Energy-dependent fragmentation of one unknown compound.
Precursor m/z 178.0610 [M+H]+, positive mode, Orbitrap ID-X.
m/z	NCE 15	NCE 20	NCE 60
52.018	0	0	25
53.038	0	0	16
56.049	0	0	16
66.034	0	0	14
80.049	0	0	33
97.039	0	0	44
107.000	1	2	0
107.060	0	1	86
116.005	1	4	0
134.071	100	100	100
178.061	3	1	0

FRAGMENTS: 134.071 C7H8N3+
FORMULA: C8H7N3O2
SMILES: O=C(O)c1nccn2cc(C)nc12
